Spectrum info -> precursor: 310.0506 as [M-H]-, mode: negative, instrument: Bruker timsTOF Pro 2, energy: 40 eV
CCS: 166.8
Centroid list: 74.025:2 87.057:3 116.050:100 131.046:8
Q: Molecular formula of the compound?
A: C12H13N3O5S
Q: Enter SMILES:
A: N#Cc1ccc(CS(=O)(=O)NCC(=O)NCC(=O)O)cc1
